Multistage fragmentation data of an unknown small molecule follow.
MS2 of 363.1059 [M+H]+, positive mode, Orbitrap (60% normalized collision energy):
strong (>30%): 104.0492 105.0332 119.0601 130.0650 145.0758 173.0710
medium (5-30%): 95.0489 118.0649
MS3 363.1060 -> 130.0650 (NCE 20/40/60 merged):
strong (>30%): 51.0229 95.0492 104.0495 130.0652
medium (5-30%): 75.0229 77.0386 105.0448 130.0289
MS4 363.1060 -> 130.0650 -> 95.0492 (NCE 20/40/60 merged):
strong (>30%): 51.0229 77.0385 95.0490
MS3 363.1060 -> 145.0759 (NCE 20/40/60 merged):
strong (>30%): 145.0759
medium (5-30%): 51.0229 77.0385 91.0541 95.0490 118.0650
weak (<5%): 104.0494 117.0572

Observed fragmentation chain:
C17H14F3N4O2+ -(C8H5F3N2O2)-> C9H9N2+
1. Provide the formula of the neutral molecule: C17H13F3N4O2
2. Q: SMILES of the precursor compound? O=C(NCCc1nnc(-c2ccccc2)o1)c1ccnc(C(F)(F)F)c1
